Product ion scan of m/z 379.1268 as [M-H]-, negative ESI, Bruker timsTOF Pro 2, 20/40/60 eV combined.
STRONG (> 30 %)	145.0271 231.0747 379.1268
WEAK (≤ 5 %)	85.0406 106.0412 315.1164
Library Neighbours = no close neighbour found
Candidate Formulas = C19H19F3N2O3 (-1.8 ppm), C19H22ClF5 (+2.8 ppm), C12H24F4N4OS2 (+3.4 ppm); 131 CHNOPSFCl formulas within 10 ppm
Formula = C19H19F3N2O3
Precursor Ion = C19H18F3N2O3-
Fragments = 231.0747 C10H10F3N2O-; 145.0271 C7H4F3-; 85.0406 C3H5N2O-
Smiles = COc1ccc(CC(=O)NCCNC(=O)c2ccc(C(F)(F)F)cc2)cc1
